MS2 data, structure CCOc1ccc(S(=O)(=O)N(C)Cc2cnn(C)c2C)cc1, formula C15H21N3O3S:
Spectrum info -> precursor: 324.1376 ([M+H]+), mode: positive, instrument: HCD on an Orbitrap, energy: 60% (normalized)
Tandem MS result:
mz,intensity
185.0262,14
149.0703,32
139.0748,24
137.0592,13
121.0279,15
110.0833,30
109.0755,100
109.0279,22
95.0486,10
91.0537,17
82.0646,13
65.0381,11
